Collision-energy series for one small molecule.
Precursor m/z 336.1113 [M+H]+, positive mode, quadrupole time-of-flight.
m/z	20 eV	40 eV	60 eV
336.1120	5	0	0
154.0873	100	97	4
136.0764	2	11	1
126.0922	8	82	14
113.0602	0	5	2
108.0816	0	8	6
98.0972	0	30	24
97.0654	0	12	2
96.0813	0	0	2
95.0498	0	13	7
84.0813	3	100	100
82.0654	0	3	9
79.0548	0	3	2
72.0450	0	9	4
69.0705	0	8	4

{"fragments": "126.0922 C7H12NO+, 98.0972 C6H12N+, 97.0654 C6H9O+, 95.0498 C6H7O+, 84.0813 C5H10N+", "formula": "C16H18ClN3O3", "smiles": "COc1cc(Cl)ccc1-c1noc(C2CCCCN(C)C2=O)n1"}
